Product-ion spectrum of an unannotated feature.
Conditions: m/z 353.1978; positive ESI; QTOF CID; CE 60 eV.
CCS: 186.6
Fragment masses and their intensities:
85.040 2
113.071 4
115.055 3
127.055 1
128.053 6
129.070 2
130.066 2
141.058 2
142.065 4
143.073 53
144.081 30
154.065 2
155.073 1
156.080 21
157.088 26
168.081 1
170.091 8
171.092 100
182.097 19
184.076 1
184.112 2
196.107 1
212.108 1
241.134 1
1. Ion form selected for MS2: [M+H]+
2. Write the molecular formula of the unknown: C20H24N4O2
3. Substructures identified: secondary amine, benzene ring, pyridine, pyrazole
4. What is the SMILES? CCn1cc(OC2COCC2NCc2ccc3nc(C)ccc3c2)cn1
